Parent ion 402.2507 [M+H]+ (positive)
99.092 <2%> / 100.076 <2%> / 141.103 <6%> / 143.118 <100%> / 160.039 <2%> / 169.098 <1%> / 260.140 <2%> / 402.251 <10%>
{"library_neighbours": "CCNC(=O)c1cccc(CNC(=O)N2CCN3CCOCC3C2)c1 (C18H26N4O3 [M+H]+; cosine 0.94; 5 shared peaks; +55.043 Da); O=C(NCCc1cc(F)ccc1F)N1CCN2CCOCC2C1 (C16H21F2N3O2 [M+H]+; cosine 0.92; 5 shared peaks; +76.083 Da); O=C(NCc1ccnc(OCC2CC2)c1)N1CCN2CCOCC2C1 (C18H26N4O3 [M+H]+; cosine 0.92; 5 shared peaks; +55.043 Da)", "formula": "C21H31N5O3", "groups": "amide, tertiary amine, urea, benzene ring, piperazine, morpholine", "smiles": "CN1CCN(C(=O)c2ccc(CNC(=O)N3CCN4CCOCC4C3)cc2)CC1", "instrument": "Bruker timsTOF Pro 2", "collision_energy": "20/40/60 eV combined", "ccs": "192.7"}
